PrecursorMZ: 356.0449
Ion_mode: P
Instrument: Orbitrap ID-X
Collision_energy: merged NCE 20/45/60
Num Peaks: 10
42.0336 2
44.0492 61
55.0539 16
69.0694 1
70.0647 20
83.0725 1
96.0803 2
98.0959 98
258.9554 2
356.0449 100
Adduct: [M+H]+
Formula: C16H15Cl2NO4
Groups: ester; tertiary amine; benzene ring; piperidine; aryl chloride
Smiles: CN1CCC(OC(=O)c2cc3cc(Cl)cc(Cl)c3oc2=O)CC1
